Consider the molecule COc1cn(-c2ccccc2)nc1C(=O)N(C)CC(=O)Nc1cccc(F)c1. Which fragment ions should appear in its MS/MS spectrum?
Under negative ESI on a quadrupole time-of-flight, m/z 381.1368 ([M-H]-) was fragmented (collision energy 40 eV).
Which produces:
296.087 3
212.049 3
207.058 2
192.034 12
158.049 100
131.038 70
124.057 22
110.042 45
90.035 2
Collision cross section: 194.8
